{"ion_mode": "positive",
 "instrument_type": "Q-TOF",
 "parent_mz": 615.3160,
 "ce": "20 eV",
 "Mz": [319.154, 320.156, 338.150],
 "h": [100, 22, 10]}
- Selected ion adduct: [2M+Na]+
- Anyone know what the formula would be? C17H20N4O
